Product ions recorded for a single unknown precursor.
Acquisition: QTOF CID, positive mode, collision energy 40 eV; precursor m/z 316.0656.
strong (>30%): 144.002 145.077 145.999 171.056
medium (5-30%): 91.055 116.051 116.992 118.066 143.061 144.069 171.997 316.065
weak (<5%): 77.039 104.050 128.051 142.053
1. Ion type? [M+H]+
2. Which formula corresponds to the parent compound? C16H11ClFN3O
3. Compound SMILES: O=C(Nc1ccc(F)cc1Cl)c1ccc(-n2cccn2)cc1
